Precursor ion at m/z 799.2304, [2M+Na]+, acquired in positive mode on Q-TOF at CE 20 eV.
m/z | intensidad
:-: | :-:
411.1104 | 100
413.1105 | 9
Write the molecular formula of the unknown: C18H20N4O4S.
